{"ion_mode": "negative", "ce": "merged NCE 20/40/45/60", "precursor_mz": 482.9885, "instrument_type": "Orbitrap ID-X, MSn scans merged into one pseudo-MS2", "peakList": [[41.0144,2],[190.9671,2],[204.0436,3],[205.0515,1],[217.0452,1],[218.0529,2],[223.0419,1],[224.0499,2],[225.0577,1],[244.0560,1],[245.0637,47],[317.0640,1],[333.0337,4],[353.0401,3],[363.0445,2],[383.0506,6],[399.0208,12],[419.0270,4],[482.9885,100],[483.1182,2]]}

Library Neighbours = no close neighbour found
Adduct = [M-H]-
Neutral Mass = 483.9975
Formula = C19H12Cl2F2N4O3S
Rdbe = 14
Groups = alcohol; aniline nitrogen; sulfonamide; benzene ring; pyrimidine; aryl fluoride; aryl chloride
Smiles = Nc1ncc(C#Cc2c(F)ccc(NS(=O)(=O)c3cc(Cl)cc(CO)c3Cl)c2F)cn1
Name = GCN2-IN-6
